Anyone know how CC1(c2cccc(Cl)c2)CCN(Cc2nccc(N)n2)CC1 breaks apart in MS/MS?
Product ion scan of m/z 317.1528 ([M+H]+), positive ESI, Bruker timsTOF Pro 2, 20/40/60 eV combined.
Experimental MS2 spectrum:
dominant (over 30%): m/z 222.1050 [C13H17ClN+] / 317.1537 [C17H22ClN4+]
intermediate (5 to 30%): m/z 96.0562 [C4H6N3+] / 125.0156 [C7H6Cl+] / 163.0981 [C8H11N4+]
minor (up to 5%): m/z 109.0639 [C5H7N3+] / 151.0316 [C9H8Cl+] / 315.1383
Ion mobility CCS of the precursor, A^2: 181.3
